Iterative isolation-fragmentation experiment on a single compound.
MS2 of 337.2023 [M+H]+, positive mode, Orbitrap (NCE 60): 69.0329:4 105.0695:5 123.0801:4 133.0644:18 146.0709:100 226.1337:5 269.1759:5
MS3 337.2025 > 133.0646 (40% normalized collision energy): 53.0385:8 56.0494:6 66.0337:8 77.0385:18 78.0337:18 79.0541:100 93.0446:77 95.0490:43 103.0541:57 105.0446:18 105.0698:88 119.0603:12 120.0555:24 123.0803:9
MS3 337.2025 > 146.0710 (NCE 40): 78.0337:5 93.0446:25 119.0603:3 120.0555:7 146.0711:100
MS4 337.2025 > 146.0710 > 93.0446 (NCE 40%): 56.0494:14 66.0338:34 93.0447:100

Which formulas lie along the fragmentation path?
C20H25N4O+ -(C11H16N4)-> C9H9O+
C20H25N4O+ -(C12H17NO)-> C8H8N3+ -(C3H3N)-> C5H5N2+
Formula	C20H24N4O
Smiles	Cc1cc(C)cc(C(=O)NCCc2nc3cccnc3n2C(C)C)c1
Name	3,5-DIMETHYL-N-{2-[3-(PROPAN-2-YL)-3H-IMIDAZO[4,5-B]PYRIDIN-2-YL]ETHYL}BENZAMIDE
